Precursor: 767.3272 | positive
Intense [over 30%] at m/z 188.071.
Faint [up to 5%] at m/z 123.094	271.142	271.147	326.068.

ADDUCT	[2M+H]+
FORMULA	C19H21N5O4
PRECURSOR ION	C38H43N10O8+
RDBE	12
SMILES	O=C(O)c1cn(C2CCCN(C(=O)c3ccc(N4CCCC4=O)cc3)C2)nn1
INSTRUMENT	Bruker timsTOF Pro 2
COLLISION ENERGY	60 eV
CCS	256.4
